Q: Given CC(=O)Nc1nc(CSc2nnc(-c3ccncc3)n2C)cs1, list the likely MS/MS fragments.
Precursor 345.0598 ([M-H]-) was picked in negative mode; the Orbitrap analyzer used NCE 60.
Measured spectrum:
{"peaks": [[57.975, 12], [126.011, 2], [148.009, 3], [159.067, 36, "C8H7N4-"], [176.015, 13], [191.039, 100, "C8H7N4S-"]]}
